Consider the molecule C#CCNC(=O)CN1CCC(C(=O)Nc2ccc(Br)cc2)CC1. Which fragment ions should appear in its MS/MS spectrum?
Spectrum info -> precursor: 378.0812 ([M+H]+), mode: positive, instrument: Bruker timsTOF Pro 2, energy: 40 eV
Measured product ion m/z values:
tall | 96.081, 124.076, 207.114, 252.002, 295.044
medium | 84.081, 106.065, 112.075, 179.118, 266.018
Ion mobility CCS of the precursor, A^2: 191.8
